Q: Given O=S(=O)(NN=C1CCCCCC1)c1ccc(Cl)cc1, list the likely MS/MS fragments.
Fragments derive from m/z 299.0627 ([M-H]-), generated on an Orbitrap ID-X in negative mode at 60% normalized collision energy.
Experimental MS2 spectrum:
111.0000 (98) "C6H4Cl-"
126.9949 (26)
154.9896 (12)
174.9616 (100) "C6H4ClO2S-"
